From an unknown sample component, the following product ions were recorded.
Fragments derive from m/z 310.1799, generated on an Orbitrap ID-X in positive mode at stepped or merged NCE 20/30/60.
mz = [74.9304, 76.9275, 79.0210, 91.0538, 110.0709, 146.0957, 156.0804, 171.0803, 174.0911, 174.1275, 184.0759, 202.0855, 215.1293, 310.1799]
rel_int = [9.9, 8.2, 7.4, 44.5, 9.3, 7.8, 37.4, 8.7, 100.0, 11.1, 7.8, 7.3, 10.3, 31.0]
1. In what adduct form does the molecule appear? [M+H]+
2. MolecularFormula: C20H23NO2
3. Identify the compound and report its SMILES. c1cc(C2CC(=O)Nc3cc(C)c(C)cc32)ccc1OCCC
